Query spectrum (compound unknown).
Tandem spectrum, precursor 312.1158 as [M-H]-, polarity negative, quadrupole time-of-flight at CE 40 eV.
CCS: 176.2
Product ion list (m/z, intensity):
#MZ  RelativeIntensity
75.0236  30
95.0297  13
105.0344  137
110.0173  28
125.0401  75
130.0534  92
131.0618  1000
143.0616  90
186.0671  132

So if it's [M-H]-, the molecule itself is 312.1158 + 1.0073 = 313.1231 Da.
Taking C17H16FN3O2 from the 35 candidates at 10 ppm (+1.3 ppm error, RDBE 11).
Fragment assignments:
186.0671 C10H8N3O-, loss of C7H7FO
143.0616 C9H7N2-, loss of C8H8FNO2
131.0618 C8H7N2-, loss of C9H8FNO2
130.0534 C8H6N2-, loss of C9H9FNO2
105.0344 C7H5O-, loss of C10H10FN3O
75.0236 C6H3-, loss of C11H12FN3O2
The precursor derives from N-[2-(1H-1,3-benzodiazol-2-yl)ethyl]-2-fluoro-4-methoxybenzamide (C17H16FN3O2), SMILES c12ccccc1[nH]c(CCNC(=O)c1ccc(OC)cc1F)n2.
